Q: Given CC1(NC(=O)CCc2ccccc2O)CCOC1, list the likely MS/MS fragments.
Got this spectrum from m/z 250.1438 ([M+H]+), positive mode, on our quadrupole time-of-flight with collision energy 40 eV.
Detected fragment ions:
major (over 30%): 107.0498; 121.0654
moderate (5 to 30%): 77.0392; 79.0551; 85.0657; 93.0706; 103.0549
minor (up to 5%): 91.0549; 148.0764; 149.0601
CCS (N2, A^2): 153.0
